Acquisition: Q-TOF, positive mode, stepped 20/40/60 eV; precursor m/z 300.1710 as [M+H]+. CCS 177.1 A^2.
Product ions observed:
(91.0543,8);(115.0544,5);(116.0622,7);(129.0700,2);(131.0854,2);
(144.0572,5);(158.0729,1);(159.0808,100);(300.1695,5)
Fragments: 159.0808 C11H11O+, 116.0622 C9H8+, 115.0544 C9H7+
Formula: C17H21N3O2
Rdbe: 9
Smiles: c1(C)cc2cc(CN3CC(N4CCNC4=O)C3)oc2cc1C
